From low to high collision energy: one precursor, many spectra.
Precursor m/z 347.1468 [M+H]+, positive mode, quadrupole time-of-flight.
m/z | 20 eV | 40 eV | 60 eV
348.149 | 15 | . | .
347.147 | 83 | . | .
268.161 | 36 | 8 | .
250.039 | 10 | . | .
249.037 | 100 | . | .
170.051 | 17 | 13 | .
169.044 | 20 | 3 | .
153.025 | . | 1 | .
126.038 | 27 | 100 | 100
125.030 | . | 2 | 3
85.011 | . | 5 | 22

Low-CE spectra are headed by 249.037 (C8H13N2O3S2+); high-CE spectra are headed by 126.038 (C6H8NS+).
Q: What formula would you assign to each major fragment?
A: 268.161 C14H24N2OS+, 249.037 C8H13N2O3S2+, 170.051 C7H10N2OS+, 169.044 C7H9N2OS+, 126.038 C6H8NS+
Q: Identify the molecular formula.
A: C15H26N2O3S2
Q: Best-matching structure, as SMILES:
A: CCC(CC)(CC)NC(=O)Cc1sc(CS(C)(=O)=O)nc1C
